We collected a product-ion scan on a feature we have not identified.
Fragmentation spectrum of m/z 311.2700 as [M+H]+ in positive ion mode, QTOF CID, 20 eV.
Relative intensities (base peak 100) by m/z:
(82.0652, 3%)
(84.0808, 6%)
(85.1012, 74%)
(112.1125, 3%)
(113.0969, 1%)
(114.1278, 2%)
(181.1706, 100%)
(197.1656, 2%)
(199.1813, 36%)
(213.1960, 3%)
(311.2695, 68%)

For [M+H]+ the neutral molecule weighs 311.2700 - 1.0073 = 310.2627.
3 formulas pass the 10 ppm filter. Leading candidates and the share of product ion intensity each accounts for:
C18H34N2O2 +2.2 ppm, 98%
C11H31FN8O +7.2 ppm, 33%
C13H32F2N6 -9.4 ppm, 33%
Fragment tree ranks C18H34N2O2 first (+2.2 ppm, RDBE 3).
Main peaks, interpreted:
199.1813 C11H23N2O+, loss of C7H12O
181.1706 C11H21N2+, loss of C7H14O2
85.1012 C6H13+, loss of C12H22N2O2
84.0808 C5H10N+, loss of C13H25NO2
Product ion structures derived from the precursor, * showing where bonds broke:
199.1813 *N1CCC(CNC(=O)CCC(C)C)C1
85.1012 *C(C)(C)C(C)C
84.0808 *CC1CCN(*)C1
The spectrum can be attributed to 4-methyl-N-{[1-(2,2,3-trimethylbutanoyl)pyrrolidin-3-yl]methyl}pentanamide, C18H34N2O2, CC(C)CCC(=O)NCC1CCN(C(=O)C(C)(C)C(C)C)C1.
